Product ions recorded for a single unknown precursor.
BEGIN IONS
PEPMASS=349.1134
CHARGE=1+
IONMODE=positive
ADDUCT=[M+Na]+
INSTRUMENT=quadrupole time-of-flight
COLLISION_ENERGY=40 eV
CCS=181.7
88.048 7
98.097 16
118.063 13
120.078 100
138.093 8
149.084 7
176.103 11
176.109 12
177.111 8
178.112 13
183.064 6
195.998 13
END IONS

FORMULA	C14H22N4OS2
RDBE	6
GROUPS	amide, aniline nitrogen, thioether
SMILES	CC(Sc1nnc(NC2CC2)s1)C(=O)N1CCCCCC1
NAME	1-(azepan-1-yl)-2-{[5-(cyclopropylamino)-1,3,4-thiadiazol-2-yl]sulfanyl}propan-1-one
